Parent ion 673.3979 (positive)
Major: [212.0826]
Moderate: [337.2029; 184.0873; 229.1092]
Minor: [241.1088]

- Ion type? [2M+H]+
- Proposed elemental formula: C20H24N4O
- What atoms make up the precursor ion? C40H49N8O2+
- 2D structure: Cc1ccc(Nc2cccc(C(=O)N3CCC3C3CCCC3)c2)nn1
- Instrument: Bruker timsTOF Pro 2
- Which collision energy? 60 eV
- Collision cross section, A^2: 261.0
